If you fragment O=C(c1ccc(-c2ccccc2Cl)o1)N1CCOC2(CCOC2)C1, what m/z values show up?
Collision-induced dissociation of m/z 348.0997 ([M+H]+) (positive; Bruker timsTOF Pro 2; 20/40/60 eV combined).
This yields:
348.1003|52; 278.0586|14; 249.0327|9; 248.0481|6; 231.0577|3; 205.0062|93; 149.0158|100; 138.9950|2; 126.0920|3; 114.0471|4; 83.0496|30
